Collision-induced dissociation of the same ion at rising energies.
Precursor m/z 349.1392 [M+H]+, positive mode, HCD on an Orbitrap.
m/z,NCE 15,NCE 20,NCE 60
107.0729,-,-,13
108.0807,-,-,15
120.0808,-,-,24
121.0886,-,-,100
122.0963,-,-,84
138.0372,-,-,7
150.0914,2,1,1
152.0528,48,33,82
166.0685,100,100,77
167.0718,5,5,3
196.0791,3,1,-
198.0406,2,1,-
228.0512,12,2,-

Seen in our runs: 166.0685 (C9H12NS+) tops the low-energy scan, 121.0886 (C8H11N+) tops the high-energy scan.
formula	C18H24N2OS2
smiles	c1cc(N(C)C)ccc1SCOCSc1ccc(N(C)C)cc1
